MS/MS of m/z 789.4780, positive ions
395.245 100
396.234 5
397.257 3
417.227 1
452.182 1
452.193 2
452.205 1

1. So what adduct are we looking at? [2M+H]+
2. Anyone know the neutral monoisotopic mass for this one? 394.2369
3. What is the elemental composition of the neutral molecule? C23H30N4O2
4. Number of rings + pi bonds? 11
5. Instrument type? Bruker timsTOF Pro 2
6. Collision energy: 20 eV
7. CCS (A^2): 284.4
